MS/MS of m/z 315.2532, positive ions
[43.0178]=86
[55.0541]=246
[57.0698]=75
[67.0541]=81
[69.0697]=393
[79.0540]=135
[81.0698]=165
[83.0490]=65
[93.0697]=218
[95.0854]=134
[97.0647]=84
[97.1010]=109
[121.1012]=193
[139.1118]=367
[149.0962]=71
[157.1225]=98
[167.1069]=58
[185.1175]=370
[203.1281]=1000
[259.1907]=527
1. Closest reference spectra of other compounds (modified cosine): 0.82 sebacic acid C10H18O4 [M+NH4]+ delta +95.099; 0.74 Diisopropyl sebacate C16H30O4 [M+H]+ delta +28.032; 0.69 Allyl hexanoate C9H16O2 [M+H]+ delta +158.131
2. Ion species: [M+H]+
3. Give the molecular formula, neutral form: C18H34O4
4. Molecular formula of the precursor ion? C18H35O4+
5. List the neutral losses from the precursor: C4H8 (butene) to 259.1907
6. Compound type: Fatty acid esters
7. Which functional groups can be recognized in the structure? ester; long alkyl chain
8. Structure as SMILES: CCCCOC(=O)CCCCCCCCC(=O)OCCCC
9. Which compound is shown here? Dibutyl sebacate
10. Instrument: Orbitrap ID-X
11. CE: stepped or merged NCE 15/20/60
